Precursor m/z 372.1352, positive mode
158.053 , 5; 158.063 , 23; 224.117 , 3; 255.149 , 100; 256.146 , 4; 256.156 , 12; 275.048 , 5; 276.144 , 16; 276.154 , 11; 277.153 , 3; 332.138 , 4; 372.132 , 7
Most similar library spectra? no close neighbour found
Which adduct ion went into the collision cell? [M+Na]+
Candidate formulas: C17H23N3O3S (-0.1 ppm), C10H23N9OS2 (-2.1 ppm), C12H21ClFN7O2 (+8.7 ppm), C20H19N3O3 (+9.6 ppm); 59 CHNOPSFCl formulas within 10 ppm
What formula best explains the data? C17H23N3O3S
Please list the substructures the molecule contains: amide, sulfonamide, benzene ring, indole, piperidine
SMILES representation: Cn1cc(C(=O)N2CCCCC2CNS(C)(=O)=O)c2ccccc21
MS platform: Bruker timsTOF Pro 2
Collision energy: 40 eV
Collision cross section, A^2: 185.6
